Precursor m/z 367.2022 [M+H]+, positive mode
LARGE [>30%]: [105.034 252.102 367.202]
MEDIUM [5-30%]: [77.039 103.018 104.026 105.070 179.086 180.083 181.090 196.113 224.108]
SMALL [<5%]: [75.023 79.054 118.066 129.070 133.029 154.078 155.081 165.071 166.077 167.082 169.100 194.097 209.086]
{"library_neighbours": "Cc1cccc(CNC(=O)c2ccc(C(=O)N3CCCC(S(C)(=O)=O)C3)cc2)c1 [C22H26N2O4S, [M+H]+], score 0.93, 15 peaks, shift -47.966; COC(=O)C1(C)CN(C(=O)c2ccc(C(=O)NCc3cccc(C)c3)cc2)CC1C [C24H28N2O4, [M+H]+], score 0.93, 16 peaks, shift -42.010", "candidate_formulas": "C13H28FN6O3P (+1.3 ppm), C22H26N2O3 (+1.6 ppm), C15H31N2O6P (+8.1 ppm), C17H24F2N6O (-8.3 ppm), C19H27F5O (-9.0 ppm); 51 CHNOPSFCl formulas within 10 ppm", "formula": "C22H26N2O3", "precursor_ion": "C22H27N2O3+", "fragments": "252.102 C16H14NO2+; 224.108 C15H14NO+; 196.113 C14H14N+; 181.090 C13H11N+; 105.070 C8H9+; 105.034 C7H5O+; 104.026 C7H4O+; 77.039 C6H5+", "diagnostic_ions": "105.034 = benzoyl; 77.039 = phenyl", "smiles": "COCC1CCN(C(=O)c2ccc(C(=O)NCc3cccc(C)c3)cc2)C1", "instrument": "Bruker timsTOF Pro 2", "collision_energy": "stepped 20/40/60 eV", "ccs": "205.2"}
